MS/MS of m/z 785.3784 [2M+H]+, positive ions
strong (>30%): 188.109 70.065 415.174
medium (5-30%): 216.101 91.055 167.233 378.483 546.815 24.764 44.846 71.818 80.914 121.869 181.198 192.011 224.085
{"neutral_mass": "392.1848", "formula": "C22H24N4O3", "precursor_ion": "C44H49N8O6+", "diagnostic_ions": "91.055 = benzyl/tropylium, 70.065 = pyrrolinium (proline/pyrrolidine immonium)", "smiles": "O=C(Nc1cccc(N2CCNC2=O)c1)C1CCCN1C(=O)Cc1ccccc1", "instrument": "Bruker timsTOF Pro 2", "collision_energy": "60 eV", "ccs": "258.5"}
